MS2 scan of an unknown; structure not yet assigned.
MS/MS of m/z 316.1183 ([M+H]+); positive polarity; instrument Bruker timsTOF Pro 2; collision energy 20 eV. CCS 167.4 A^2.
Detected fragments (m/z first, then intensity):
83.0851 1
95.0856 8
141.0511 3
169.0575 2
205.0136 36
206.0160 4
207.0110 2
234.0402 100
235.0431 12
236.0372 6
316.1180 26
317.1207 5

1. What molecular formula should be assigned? C15H19F2NO2S
2. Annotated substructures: sulfonamide, benzene ring, pyrrolidine
3. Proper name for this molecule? 1-[4-(1,1-difluoroethyl)benzenesulfonyl]-octahydrocyclopenta[b]pyrrole
4. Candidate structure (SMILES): CC(F)(F)c1ccc(S(=O)(=O)N2CCC3CCCC32)cc1
